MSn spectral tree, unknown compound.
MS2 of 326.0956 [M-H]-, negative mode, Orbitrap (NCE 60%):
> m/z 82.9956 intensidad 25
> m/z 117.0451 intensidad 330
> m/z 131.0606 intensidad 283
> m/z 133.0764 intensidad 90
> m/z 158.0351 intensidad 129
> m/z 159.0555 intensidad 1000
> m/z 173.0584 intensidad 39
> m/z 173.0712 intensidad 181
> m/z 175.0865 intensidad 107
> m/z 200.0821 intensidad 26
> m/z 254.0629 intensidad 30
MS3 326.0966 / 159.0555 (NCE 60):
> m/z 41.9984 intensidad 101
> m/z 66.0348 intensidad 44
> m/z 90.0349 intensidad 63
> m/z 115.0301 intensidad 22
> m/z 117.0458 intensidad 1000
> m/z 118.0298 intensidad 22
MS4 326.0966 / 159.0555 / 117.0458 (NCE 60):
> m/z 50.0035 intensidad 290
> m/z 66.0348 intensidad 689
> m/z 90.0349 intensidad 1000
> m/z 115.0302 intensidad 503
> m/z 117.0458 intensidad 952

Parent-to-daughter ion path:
C17H16N3O2S-, minus C8H9NOS gives C9H7N2O-, minus C2H2O gives C7H5N2-
formula	C17H17N3O2S
smiles	CC(=O)Nc1ccc(C2=NN(C(C)=O)C(c3cccs3)C2)cc1
